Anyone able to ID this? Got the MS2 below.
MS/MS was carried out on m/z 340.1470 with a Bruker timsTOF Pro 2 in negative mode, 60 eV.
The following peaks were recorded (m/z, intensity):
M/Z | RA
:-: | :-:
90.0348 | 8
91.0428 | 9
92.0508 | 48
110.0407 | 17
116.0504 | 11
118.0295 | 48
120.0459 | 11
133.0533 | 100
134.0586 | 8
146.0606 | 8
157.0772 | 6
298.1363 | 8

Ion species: [M-H]-
Best-fit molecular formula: C19H20FN3O2
Proposed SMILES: CC(=O)Nc1ccc(C(=O)N2CCN(c3ccccc3F)CC2)cc1
Identify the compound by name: N-{4-[4-(2-fluorophenyl)piperazine-1-carbonyl]phenyl}acetamide
